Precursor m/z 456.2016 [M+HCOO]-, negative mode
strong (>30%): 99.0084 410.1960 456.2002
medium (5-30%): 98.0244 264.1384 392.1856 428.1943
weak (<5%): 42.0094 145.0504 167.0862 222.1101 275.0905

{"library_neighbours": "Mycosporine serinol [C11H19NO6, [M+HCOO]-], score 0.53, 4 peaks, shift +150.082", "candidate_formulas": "C24H29NO5 (-2.9 ppm), C17H29N7O3S (-4.5 ppm), C20H33N3O2S2 (+4.8 ppm), C25H33NS2 (-5.0 ppm); 40 CHNOPSFCl formulas within 5 ppm", "formula": "C24H29NO5", "class": "Benzenoids > Benzene and substituted derivatives > Biphenyls and derivatives", "smiles": "CCOC(=O)C(C)CC(Cc1ccc(-c2ccccc2)cc1)NC(=O)CCC(=O)O", "name": "Sacubitril", "instrument": "Orbitrap ID-X", "collision_energy": "20% (normalized)"}
